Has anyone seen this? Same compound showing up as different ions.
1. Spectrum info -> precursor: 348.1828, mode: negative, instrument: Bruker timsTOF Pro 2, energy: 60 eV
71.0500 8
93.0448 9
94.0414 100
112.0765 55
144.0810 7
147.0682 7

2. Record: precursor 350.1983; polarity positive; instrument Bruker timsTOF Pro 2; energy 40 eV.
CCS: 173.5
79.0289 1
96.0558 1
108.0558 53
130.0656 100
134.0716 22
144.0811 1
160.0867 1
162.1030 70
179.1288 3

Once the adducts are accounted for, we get 349.1901 from 348.1828 as [M-H]-, 349.1910 from 350.1983 as [M+H]+.
What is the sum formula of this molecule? C20H23N5O
Peak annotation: from the [M-H]- precursor, 147.0682 C7H7N4-, 144.0810 C10H10N-, 112.0765 C6H10NO-, 94.0414 C4H4N3-, 93.0448 C5H5N2-
Identify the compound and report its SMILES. C(CC(=O)NC1CCN(c2ncccn2)CC1)c1c[nH]c2ccccc12
